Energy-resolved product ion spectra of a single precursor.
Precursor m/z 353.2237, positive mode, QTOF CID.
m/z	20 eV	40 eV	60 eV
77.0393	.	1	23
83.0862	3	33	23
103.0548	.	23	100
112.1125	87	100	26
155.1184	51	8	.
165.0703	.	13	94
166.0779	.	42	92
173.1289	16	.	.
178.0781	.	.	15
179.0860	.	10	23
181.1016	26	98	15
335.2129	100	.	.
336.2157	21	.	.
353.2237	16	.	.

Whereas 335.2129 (C22H27N2O+) is the most intense fragment under gentle conditions, 103.0548 (C8H7+) prevails under harsh ones.
{"adduct": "[M+H]+", "fragments": "335.2129 C22H27N2O+; 181.1016 C14H13+; 179.0860 C14H11+; 178.0781 C14H10+; 173.1289 C8H17N2O2+; 155.1184 C8H15N2O+; 112.1125 C7H14N+; 103.0548 C8H7+", "formula": "C22H28N2O2", "smiles": "CC1(O)CCCN(C(=O)NC(Cc2ccccc2)c2ccccc2)CC1"}
